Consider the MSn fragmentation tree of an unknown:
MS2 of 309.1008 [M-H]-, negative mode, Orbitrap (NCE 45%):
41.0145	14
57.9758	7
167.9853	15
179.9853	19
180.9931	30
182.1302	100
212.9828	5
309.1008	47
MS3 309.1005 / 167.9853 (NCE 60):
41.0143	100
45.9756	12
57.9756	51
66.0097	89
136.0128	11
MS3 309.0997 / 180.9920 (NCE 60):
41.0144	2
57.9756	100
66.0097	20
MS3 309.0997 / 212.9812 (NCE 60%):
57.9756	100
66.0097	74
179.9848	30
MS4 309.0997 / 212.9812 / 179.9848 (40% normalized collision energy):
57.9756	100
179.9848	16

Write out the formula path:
C11H16F3N4OS-, minus C8H15NO gives C3HF3N3S-
formula	C11H17F3N4OS
smiles	CC1(C)CN(CCNc2nc(C(F)(F)F)ns2)CCO1
